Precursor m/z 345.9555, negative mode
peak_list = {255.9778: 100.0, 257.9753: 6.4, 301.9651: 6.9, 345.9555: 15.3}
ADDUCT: [M-H]-
FORMULA: C12H11BrFNO3S
PRECURSOR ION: C12H10BrFNO3S-
SMILES: O=C(NC1(C(=O)O)CCSC1)c1cc(F)cc(Br)c1
INSTRUMENT: Bruker timsTOF Pro 2
COLLISION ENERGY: 20 eV
CCS: 168.0
